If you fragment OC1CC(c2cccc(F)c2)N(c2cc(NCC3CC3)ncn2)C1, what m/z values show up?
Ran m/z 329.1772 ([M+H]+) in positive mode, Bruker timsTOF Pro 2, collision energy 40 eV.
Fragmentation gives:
5-30%:
109.0412 147.0625 [C10H8F+] 163.0897 178.1216
>30%:
153.0777 [C6H9N4O+] 165.0776 [C7H9N4O+] 207.1246 [C10H15N4O+] 275.1308 [C14H16FN4O+] 329.1778 [C18H22FN4O+]
